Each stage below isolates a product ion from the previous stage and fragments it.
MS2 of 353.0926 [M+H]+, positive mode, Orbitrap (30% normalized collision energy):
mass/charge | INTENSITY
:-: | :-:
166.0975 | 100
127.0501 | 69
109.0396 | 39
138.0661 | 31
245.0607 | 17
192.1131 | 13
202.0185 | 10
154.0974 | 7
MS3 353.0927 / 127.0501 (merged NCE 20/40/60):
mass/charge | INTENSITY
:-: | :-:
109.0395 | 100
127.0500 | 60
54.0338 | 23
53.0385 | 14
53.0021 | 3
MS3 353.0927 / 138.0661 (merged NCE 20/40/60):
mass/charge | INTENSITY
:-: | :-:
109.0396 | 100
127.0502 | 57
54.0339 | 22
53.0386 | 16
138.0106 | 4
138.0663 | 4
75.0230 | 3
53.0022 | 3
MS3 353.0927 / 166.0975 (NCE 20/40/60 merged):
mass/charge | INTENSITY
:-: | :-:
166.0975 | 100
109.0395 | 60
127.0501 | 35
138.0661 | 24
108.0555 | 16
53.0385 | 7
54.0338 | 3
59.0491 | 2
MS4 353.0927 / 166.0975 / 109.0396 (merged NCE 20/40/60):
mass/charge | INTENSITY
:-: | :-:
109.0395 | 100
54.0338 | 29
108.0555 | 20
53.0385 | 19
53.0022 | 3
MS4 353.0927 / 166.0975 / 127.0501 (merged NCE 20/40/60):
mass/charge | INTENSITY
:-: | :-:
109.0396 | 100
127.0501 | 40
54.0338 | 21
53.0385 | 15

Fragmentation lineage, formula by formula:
C16H19Cl2N4O+, minus C10H11Cl2N gives C6H8N3O+
C16H19Cl2N4O+, minus C8H7Cl2N gives C8H12N3O+, minus C3H7N gives C5H5N2O+
Question: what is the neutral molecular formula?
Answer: C16H18Cl2N4O
Question: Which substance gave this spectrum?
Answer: 1-(3,4-dichlorophenyl)-4-(3-methyl-1H-pyrazole-5-carbonyl)-1,4-diazepane
Question: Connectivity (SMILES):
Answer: Cc1cc(C(=O)N2CCCN(c3ccc(Cl)c(Cl)c3)CC2)n[nH]1
